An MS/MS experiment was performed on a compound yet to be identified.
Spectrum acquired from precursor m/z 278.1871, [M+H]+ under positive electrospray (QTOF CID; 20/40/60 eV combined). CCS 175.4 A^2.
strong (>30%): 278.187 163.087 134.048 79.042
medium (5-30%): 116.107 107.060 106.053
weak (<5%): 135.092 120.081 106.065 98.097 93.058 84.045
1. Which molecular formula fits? C15H23N3O2
2. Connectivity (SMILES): c1cnccc1C(CC)NC(=O)N1CC(C)OC(C)C1
3. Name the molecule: 2,6-dimethyl-N-[1-(pyridin-4-yl)propyl]morpholine-4-carboxamide
